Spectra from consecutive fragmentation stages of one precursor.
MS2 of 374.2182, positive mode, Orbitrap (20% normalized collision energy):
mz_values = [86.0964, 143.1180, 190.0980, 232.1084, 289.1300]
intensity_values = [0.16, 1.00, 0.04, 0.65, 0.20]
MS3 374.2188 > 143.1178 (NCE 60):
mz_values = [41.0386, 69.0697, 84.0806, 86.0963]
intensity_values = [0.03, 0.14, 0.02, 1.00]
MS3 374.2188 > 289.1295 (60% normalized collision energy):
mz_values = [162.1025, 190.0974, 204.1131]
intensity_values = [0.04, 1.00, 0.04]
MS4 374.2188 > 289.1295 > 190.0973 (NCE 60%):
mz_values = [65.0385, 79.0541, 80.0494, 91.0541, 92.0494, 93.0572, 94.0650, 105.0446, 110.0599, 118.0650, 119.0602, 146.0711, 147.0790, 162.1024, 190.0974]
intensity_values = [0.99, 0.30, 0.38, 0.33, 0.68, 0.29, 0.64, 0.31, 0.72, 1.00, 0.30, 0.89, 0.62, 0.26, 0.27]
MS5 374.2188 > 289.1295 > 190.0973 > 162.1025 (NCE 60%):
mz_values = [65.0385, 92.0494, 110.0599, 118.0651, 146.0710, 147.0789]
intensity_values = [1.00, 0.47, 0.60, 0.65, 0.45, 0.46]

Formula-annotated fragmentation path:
C19H28N5O3+ -(C12H13N3O2)-> C7H15N2O+
C19H28N5O3+ -(C5H11N)-> C14H17N4O3+ -(C4H5NO2)-> C10H12N3O+ -(CO)-> C9H12N3+
By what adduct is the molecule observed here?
[M+H]+
Molecular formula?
C19H27N5O3
Give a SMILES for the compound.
Cc1nn(C)c2[nH]c(=O)c(CCC(=O)NCC(=O)N3CCCCC3)c(C)c12
